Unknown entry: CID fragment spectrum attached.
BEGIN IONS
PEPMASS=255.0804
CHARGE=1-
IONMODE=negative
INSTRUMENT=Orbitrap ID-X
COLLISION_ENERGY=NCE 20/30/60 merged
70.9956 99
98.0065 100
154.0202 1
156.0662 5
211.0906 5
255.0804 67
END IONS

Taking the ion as [M-H]-, the neutral mass is 255.0804 + 1.0073 = 256.0877 Da.
14 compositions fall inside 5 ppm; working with C11H16N2O3S (-1.9 ppm; RDBE 5).
Interpreting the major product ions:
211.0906 C10H15N2OS-, loss of carbon dioxide (CO2)
156.0662 C7H10NO3-, loss of C4H5NS
98.0065 C4H4NS-, loss of C7H11NO3
Observed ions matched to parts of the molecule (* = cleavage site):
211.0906 *C(NC(=O)c1scnc1C)C(C)(C)C
156.0662 *C(=O)NC(C(=O)O)C(C)(C)C
98.0065 *c1scnc1C
ID: Cc1ncsc1C(=O)NC(C(=O)O)C(C)(C)C  FORMULA: C11H16N2O3S
